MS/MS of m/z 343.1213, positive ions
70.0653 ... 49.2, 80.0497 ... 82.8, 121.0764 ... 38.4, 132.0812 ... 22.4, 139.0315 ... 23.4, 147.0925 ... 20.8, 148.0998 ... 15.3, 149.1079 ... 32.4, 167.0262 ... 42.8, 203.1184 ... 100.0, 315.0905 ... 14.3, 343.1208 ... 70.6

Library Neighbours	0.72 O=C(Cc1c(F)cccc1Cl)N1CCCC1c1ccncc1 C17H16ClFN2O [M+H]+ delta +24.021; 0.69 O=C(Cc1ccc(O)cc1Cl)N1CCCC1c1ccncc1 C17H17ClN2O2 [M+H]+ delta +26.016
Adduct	[M+H]+
Candidate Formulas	C14H16F2N4O4 (+0.2 ppm), C19H19ClN2O2 (+1.5 ppm), C14H24F2O3S2 (+1.6 ppm); 75 CHNOPSFCl formulas within 10 ppm
Formula	C19H19ClN2O2
Diagnostic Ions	70.0653 = pyrrolinium (proline/pyrrolidine immonium)
Rdbe	11
Smiles	O=C(C1COc2ccc(Cl)cc2C1)N1CCCC1c1ccncc1
Instrument	Bruker timsTOF Pro 2
Collision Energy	40 eV
Ccs	173.9
